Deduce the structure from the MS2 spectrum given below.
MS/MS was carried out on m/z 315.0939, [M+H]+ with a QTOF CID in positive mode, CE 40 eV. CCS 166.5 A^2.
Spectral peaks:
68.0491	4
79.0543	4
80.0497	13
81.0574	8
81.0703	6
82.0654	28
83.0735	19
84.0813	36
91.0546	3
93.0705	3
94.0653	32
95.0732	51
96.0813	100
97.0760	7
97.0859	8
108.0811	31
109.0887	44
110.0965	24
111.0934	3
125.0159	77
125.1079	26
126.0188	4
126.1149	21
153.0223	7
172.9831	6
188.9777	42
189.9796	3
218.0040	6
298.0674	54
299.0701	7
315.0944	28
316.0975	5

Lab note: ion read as [M+H]+, so M = 315.0939 - 1.0073 = 314.0866 Da.
Taking C14H19ClN2O2S from the 67 candidates at 10 ppm (+3.3 ppm error, RDBE 6).
Peak-by-peak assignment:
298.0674 C14H17ClNO2S+, loss of ammonia (H3N)
125.0159 C7H6Cl+, loss of C7H14N2O2S; chlorobenzyl
109.0887 C7H11N+, loss of C7H9ClNO2S
96.0813 C6H10N+, loss of C8H10ClNO2S
95.0732 C6H9N+, loss of C8H11ClNO2S
Substructure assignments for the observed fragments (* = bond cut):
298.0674 *CC1CCCN(S(=O)(=O)c2cccc(C)c2Cl)C1C*
125.0159 *c1cccc(C)c1Cl
109.0887 *CCCC1CNCC1*
96.0813 *CCC1CNCC1*
Structure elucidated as C12CNCC1CCCN2S(=O)(=O)c1cccc(C)c1Cl; its formula is C14H19ClN2O2S.
